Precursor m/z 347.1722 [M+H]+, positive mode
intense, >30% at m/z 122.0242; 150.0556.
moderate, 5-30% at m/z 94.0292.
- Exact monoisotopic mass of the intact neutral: 346.1641
- Possible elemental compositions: C13H29F2N2O2PS (-1.8 ppm), C17H22N4O4 (+2.4 ppm), C11H23N8O3P (+5.3 ppm); 52 CHNOPSFCl formulas within 10 ppm
- Assigned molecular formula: C17H22N4O4
- RDBE: 9
- Proposed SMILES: CCOc1ccc(C(=O)N2CCOC(c3nnc(C(C)C)o3)C2)cn1
- Instrument: Bruker timsTOF Pro 2
- Collision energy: 40 eV
- CCS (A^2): 186.3
